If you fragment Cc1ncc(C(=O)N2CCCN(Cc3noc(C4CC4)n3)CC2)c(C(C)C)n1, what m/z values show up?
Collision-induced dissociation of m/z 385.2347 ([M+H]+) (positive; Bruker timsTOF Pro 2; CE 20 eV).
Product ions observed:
**BIG PEAKS (>30%)** 232.1456 [C13H18N3O+] 275.1880 [C15H23N4O+] 385.2359 [C20H29N6O2+]
**MID-SIZE PEAKS (5-30%)** 163.0876 [C9H11N2O+] 327.1825
**SMALL PEAKS (<5%)** 220.1457 [C12H18N3O+] 263.1882 [C14H23N4O+]
